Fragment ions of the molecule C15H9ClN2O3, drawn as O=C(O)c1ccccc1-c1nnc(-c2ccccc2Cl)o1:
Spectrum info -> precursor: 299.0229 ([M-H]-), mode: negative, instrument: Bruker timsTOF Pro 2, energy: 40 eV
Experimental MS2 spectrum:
m/z (Th);RelativeIntensity
102.035;999
179.002;711
255.034;214
191.051;79
219.055;75
146.025;67
191.061;67
114.023;35
255.023;32
115.032;21
